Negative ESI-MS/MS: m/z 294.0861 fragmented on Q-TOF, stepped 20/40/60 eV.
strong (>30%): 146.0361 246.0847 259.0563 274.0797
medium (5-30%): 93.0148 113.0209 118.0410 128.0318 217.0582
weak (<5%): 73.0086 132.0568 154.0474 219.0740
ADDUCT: [M-H]-
FORMULA: C14H12F3N3O
FRAGMENTS: 274.0797 C14H10F2N3O-, 259.0563 C13H7F2N3O-, 246.0847 C13H10F2N3-, 146.0361 C7H4N3O-, 132.0568 C7H6N3-, 128.0318 C6H4F2N-, 113.0209 C6H3F2-, 93.0148 C6H2F-
SMILES: CN(CC(=O)Nc1cc(F)cc(F)c1)c1ncccc1F
